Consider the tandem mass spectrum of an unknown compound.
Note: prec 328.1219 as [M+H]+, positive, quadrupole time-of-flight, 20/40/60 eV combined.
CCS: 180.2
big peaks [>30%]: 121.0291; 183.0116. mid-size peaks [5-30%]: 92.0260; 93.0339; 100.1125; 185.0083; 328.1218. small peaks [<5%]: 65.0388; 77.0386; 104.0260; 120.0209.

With [M+H]+ as the ion type, we get M = 328.1219 - 1.0073 = 327.1146.
49 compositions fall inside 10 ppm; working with C15H21NO5S (+1.8 ppm; RDBE 6).
Fragments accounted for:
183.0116 C8H7O3S+, loss of C7H15NO2
104.0260 C7H4O+, loss of C8H18NO4S
100.1125 C6H14N+, loss of C9H8O5S
93.0339 C6H5O+, loss of C9H17NO4S
65.0388 C5H5+, loss of C10H17NO5S
Verdict: CC(C)(C)CN(CC(=O)O)C(=O)c1ccc(S(C)(=O)=O)cc1 (formula C15H21NO5S).
